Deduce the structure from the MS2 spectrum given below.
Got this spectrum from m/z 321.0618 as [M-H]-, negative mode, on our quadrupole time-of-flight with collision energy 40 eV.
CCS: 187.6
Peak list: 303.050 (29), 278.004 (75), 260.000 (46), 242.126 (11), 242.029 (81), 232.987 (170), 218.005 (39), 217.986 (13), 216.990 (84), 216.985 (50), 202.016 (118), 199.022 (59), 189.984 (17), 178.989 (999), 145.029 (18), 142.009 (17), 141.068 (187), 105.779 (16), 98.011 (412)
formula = C13H14ClF3N2O2
groups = amide; benzene ring; trifluoromethyl; aryl chloride
name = 2-{[4-chloro-3-(trifluoromethyl)phenyl]formamido}-3-methylbutanamide
smiles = CC(C)C(NC(=O)c1ccc(Cl)c(C(F)(F)F)c1)C(N)=O
